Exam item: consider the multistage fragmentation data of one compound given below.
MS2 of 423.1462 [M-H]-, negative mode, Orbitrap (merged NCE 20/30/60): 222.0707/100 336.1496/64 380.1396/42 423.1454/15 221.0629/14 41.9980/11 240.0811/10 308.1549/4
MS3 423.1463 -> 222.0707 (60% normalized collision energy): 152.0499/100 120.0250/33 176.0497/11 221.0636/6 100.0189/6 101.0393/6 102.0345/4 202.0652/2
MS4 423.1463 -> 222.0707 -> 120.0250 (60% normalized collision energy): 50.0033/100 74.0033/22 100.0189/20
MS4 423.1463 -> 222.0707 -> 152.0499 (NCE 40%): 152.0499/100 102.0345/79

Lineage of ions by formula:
C22H20FN4O4- -(C7H11N3O4)-> C15H9FN-
formula	C22H21FN4O4
smiles	NC(=O)NCCCC(NC(=O)c1cc(-c2ccc(F)cc2)nc2ccccc12)C(=O)O
name	EiM08-22274
